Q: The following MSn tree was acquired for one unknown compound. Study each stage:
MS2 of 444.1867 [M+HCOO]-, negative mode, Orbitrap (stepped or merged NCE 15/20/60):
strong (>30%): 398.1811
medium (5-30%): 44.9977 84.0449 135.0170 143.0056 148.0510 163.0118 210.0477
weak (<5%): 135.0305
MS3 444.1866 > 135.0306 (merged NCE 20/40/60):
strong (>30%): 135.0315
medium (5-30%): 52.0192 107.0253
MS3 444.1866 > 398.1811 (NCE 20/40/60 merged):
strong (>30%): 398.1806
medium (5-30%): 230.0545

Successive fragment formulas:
C19H25F3N5O4- -(CH2O2)-> C18H23F3N5O2-
Q: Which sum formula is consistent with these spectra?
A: C18H24F3N5O2
Q: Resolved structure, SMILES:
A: O=C(Nc1cn(CC(F)(F)F)nc1C1CC1)N1CCC(N2CCCC2=O)CC1
